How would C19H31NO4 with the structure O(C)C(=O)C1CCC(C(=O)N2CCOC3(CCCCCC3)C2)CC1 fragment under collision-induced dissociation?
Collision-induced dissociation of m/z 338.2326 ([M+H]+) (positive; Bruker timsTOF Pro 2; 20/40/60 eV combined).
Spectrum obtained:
mz | 338.2337 | 81.0703 | 306.2070 | 170.1549 | 278.2118 | 109.1022 | 109.0656 | 79.0546 | 67.0548 | 141.0918 | 180.1029 | 153.0919 | 230.1388 | 198.1130 | 169.0867 | 170.1184 | 74.0605 | 152.1079 | 213.1124 | 99.0449
abundance | 100 | 59 | 40 | 30 | 16 | 12 | 11 | 11 | 9 | 8 | 6 | 5 | 5 | 5 | 4 | 4 | 3 | 3 | 2 | 2
ion | C19H32NO4+ | C6H9+ | C18H28NO3+ | C10H20NO+ | C17H28NO2+ | C8H13+ | C7H9O+ | C6H7+ | C5H7+ | C8H13O2+ | C10H14NO2+ | C9H13O2+ | C11H20NO4+ | C10H16NO3+ | C9H13O3+ | C9H16NO2+ | C3H8NO+ | C9H14NO+ | C11H17O4+ | C5H7O2+
Collision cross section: 182.9
